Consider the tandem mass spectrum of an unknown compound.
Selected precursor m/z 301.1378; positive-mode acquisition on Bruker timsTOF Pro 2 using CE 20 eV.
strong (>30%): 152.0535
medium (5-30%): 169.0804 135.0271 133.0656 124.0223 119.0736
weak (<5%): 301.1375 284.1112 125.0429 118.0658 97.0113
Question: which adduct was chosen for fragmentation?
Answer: [M+H]+
Question: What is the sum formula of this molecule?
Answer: C17H20N2OS
Question: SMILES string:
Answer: OC1Cc2ccccc2C1NCc1cnc(C2CCC2)s1
